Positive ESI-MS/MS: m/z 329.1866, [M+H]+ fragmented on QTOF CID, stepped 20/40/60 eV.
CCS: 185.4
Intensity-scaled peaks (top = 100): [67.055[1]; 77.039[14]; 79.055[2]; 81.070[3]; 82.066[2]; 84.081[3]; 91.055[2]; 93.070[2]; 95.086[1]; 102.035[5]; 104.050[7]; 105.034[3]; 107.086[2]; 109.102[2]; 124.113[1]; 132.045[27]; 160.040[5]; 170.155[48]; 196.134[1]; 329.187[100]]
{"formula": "C19H24N2O3", "smiles": "O=C(Cc1noc2ccccc12)N1CCC(C2CCOCC2)CC1"}
